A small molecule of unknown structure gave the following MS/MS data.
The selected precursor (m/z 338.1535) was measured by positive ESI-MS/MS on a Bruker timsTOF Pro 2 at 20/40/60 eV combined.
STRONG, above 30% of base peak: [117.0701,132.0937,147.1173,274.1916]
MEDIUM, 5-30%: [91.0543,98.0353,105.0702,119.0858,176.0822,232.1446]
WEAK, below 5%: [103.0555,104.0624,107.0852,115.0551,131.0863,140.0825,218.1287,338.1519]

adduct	[M+H]+
formula	C16H23N3O3S
groups	sulfone, benzene ring
smiles	CCCn1c(O)nnc1S(=O)(=O)Cc1ccc(C(C)(C)C)cc1
